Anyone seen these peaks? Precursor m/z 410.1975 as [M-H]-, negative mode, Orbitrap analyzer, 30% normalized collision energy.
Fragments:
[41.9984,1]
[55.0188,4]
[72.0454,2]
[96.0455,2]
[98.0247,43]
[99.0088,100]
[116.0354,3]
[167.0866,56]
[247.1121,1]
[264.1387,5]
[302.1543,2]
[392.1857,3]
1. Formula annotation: C24H29NO5
2. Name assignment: Sacubitril
3. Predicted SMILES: CCOC(=O)C(C)CC(Cc1ccc(-c2ccccc2)cc1)NC(=O)CCC(=O)O
